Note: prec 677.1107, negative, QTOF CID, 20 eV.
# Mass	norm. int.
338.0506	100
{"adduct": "[2M-H]-", "neutral_mass": "339.0577", "formula": "C15H14FNO5S", "fragments": "338.0506 C15H13FNO5S-"}
